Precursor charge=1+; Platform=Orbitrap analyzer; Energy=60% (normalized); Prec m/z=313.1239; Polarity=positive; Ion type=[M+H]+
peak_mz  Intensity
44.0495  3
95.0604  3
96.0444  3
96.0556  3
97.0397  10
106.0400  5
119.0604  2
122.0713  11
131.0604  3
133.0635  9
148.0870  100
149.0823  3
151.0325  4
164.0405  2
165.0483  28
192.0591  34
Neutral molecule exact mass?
312.1157
Identify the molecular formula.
C15H16N6S
RDB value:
11
Assigned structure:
Cc1csc2c(N3CCN(c4ncccn4)CC3)ncnc12
